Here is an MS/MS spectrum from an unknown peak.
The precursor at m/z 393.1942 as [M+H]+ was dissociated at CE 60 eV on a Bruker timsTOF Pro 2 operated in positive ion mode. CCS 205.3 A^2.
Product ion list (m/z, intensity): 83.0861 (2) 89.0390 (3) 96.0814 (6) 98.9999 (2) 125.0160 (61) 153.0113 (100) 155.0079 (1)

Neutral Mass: 392.1867
Diagnostic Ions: 125.0160 = chlorobenzyl
Formula: C21H29ClN2O3
Rdbe: 8
Groups: amide, alcohol, benzene ring, piperidine, aryl chloride
Smiles: Cc1c(Cl)cccc1C(=O)NCC1(O)CCN(C(=O)C2CC(C)(C)C2)CC1
Name: 3-chloro-N-{[1-(3,3-dimethylcyclobutanecarbonyl)-4-hydroxypiperidin-4-yl]methyl}-2-methylbenzamide
